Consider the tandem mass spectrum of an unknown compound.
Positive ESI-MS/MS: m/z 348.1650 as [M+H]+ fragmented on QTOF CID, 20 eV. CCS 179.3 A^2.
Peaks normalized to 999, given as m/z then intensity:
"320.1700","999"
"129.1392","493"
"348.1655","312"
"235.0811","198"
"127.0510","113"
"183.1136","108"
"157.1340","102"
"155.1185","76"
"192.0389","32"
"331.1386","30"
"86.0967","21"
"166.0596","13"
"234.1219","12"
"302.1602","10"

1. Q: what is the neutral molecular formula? C14H20F3N5O2
2. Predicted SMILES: CC(C)CC1C(=O)NCCN1C(=O)Nc1ccn(CC(F)(F)F)n1
